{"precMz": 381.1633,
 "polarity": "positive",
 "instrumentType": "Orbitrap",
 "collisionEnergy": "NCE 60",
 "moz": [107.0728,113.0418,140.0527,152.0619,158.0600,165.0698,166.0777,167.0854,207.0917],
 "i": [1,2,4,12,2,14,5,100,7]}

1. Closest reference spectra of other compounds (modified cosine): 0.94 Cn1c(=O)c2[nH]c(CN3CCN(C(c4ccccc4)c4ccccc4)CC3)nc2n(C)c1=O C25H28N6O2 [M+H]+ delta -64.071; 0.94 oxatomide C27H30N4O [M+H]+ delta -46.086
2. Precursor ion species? [M+H]+
3. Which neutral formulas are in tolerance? C13H26FN6O2PS (+0.2 ppm), C22H24N2O2S (+0.5 ppm), C17H27F3N2S2 (-2.0 ppm), C20H29O3PS (-3.9 ppm), C23H25O3P (+5.0 ppm); 55 CHNOPSFCl formulas within 5 ppm
4. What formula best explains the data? C22H24N2O2S
5. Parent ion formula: C22H25N2O2S+
6. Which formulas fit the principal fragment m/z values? 207.0917 C14H11N2+, 167.0854 C13H11+, 166.0777 C13H10+, 165.0698 C13H9+, 140.0527 C7H10NS+
7. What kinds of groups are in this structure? methoxy; urea; benzene ring; thiophene
8. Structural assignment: COC(CNC(=O)NC(c1ccccc1)c1ccccc1)c1ccc(C)s1
